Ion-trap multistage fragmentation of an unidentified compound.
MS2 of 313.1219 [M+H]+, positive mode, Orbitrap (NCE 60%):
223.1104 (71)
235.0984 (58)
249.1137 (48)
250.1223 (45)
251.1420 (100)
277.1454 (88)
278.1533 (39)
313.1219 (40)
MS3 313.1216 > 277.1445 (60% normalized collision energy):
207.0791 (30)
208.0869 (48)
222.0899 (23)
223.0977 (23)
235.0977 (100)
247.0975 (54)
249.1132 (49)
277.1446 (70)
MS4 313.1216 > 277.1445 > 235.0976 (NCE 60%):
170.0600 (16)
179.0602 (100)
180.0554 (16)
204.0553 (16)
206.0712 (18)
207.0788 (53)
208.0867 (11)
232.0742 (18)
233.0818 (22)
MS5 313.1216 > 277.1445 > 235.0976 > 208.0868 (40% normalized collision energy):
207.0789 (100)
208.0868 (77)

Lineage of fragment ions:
C17H18ClN4+ -(ClH)-> C17H17N4+ -(C3H6)-> C14H11N4+ -(CHN)-> C13H10N3+
Question: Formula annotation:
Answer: C17H17ClN4
Question: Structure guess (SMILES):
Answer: Cc1cc(N2CCCC2)n2ncc(-c3ccccc3Cl)c2n1
Question: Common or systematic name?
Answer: 3-(2-Chlorophenyl)-5-methyl-7-(pyrrolidin-1-yl)pyrazolo)1,5-a(pyrimidine
